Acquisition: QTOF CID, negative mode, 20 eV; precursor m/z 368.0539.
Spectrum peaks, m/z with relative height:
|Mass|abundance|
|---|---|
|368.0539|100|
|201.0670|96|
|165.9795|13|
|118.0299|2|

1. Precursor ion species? [M-H]-
2. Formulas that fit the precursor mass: C15H16NO8P (-0.5 ppm), C10H23Cl2FN3O2PS (+0.6 ppm), C18H15N3O2S2 (+1.6 ppm), C21H8F5N (+9.4 ppm); 147 CHNOPSFCl formulas within 10 ppm
3. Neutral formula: C18H15N3O2S2
4. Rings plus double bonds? 13
5. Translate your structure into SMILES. O=C(NC1CC1)c1cccc(NC(=O)c2csc(-c3cccs3)n2)c1
